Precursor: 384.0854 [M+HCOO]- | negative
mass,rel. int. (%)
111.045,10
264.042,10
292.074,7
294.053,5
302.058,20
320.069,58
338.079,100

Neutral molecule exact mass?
339.0874
Formula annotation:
C16H18ClNO5
Main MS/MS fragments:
338.079 C16H17ClNO5-; 320.069 C16H15ClNO4-; 302.058 C16H13ClNO3-
What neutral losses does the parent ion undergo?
CH2O2 (formic acid from the adduct) to 338.079
Does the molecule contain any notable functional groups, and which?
amide; alcohol; benzene ring; aryl chloride
Assigned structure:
O=C(NC1CCOc2c(Cl)cccc21)C1=CC(O)C(O)C(O)C1
State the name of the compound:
(3R,4S,5R)-N-(8-chloro-3,4-dihydro-2H-1-benzopyran-4-yl)-3,4,5-trihydroxycyclohex-1-ene-1-carboxamide
Which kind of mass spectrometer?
Bruker timsTOF Pro 2
Which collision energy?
20 eV
Collision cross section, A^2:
186.6
